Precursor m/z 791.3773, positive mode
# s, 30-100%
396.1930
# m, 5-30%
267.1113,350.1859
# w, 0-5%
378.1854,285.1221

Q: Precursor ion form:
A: [2M+H]+
Q: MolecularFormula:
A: C22H25N3O4
Q: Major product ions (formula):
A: 396.1930 C22H26N3O4+; 350.1859 C21H24N3O2+; 267.1113 C16H15N2O2+
Q: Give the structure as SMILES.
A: CC(C)(C(=O)Nc1cccc(C(=O)N2CCCCC2C(=O)O)c1)c1cccnc1
Q: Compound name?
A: 1-{3-[2-methyl-2-(pyridin-3-yl)propanamido]benzoyl}piperidine-2-carboxylic acid
Q: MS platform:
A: Bruker timsTOF Pro 2
Q: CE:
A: 40 eV
Q: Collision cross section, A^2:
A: 271.7
